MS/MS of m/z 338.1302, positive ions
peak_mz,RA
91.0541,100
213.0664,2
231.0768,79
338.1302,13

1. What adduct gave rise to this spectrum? [M+H]+
2. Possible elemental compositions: C19H16FN3O2 (+0.8 ppm), C13H22Cl2FN5 (-2.1 ppm), C11H20FN5O4S (+2.7 ppm), C14H17ClFN7 (+3.3 ppm), C9H22F3N5OS2 (+3.4 ppm); 31 CHNOPSFCl formulas within 5 ppm
3. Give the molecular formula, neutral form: C19H16FN3O2
4. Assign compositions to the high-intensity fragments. 91.0541 C7H7+
5. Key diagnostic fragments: 91.0541 = benzyl/tropylium
6. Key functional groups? amide; benzene ring; aryl fluoride
7. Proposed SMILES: CN(C(=O)c1ccc(=O)n(Cc2ccccc2)n1)c1ccc(F)cc1
8. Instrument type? Orbitrap ID-X
9. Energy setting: NCE 20%
